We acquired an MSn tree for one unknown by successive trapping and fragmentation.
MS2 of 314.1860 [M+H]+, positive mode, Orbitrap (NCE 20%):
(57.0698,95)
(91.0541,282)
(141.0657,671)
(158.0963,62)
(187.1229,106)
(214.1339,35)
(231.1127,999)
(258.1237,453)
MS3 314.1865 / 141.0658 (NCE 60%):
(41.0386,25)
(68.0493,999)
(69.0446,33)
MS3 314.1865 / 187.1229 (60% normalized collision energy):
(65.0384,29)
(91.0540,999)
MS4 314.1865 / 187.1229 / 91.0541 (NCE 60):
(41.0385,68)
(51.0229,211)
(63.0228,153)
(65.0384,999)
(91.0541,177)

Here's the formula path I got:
C18H24N3O2+, minus C6H9NO2 gives C12H15N2+, minus C5H8N2 gives C7H7+
{"formula": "C18H23N3O2", "smiles": "N1(C(=O)OC(C)(C)C)CC2CC1C(C#N)N2Cc1ccccc1"}
